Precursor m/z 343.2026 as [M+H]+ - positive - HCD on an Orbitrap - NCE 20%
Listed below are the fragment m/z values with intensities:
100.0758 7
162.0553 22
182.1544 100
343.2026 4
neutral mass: 342.1943
candidate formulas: C14H32Cl2N4O (0.0 ppm), C17H27FN2O4 (-0.5 ppm), C10H27FN8O2S (-2.5 ppm), C20H26N2O3 (+2.9 ppm), C18H23FN6 (-4.4 ppm); 20 CHNOPSFCl formulas within 5 ppm
formula: C20H26N2O3
name: cilostamide
smiles: CN(C(=O)CCCOc1ccc2[nH]c(=O)ccc2c1)C1CCCCC1
